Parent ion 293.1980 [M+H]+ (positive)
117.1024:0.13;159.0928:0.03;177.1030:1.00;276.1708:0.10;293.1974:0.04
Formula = C15H24N4O2
Smiles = CC(C)N(CC(N)=O)C(=O)c1c[nH]nc1C1CCCCC1
Instrument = Bruker timsTOF Pro 2
Collision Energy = 20 eV
Ccs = 173.4
